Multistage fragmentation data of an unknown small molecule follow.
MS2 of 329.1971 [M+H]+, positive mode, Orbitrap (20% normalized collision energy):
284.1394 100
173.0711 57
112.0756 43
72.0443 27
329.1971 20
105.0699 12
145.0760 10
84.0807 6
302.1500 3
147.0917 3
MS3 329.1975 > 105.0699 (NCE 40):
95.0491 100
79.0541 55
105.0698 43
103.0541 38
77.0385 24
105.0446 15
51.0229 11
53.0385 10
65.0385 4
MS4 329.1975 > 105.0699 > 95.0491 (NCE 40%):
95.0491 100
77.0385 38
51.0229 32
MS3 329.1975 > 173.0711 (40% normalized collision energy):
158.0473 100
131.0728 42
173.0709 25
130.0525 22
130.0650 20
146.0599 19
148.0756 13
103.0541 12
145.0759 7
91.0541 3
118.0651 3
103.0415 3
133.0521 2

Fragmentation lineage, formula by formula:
C18H25N4O2+ -(C10H16N4O2)-> C8H9+
C18H25N4O2+ -(C8H16N2O)-> C10H9N2O+
{"formula": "C18H24N4O2", "smiles": "Cc1ccccc1Cc1noc(C2CCN(C(=O)N(C)C)CC2)n1"}
